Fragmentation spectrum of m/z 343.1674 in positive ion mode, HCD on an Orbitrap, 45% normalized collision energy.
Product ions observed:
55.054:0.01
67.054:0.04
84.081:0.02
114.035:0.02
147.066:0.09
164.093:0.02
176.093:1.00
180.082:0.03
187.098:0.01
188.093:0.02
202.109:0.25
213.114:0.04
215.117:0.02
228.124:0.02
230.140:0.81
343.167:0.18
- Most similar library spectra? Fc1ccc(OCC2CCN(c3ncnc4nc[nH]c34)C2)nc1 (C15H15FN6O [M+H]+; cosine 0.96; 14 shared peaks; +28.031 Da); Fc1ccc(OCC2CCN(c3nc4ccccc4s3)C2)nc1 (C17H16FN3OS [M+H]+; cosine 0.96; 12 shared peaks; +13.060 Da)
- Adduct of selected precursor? [M+H]+
- Formula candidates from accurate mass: C17H19FN6O (-0.9 ppm), C15H29F2O2PS (+2.1 ppm), C12H19F5N6 (+2.9 ppm); 30 CHNOPSFCl formulas within 5 ppm
- Identify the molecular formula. C17H19FN6O
- Interpreted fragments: 230.140 C12H16N5+; 213.114 C12H13N4+; 202.109 C10H12N5+; 176.093 C8H10N5+; 147.066 C7H7N4+; 67.054 C5H7+
- Which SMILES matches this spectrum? N1(c2nc(C)nc3c2cnn3C)CCC(COc2ccc(F)cn2)C1
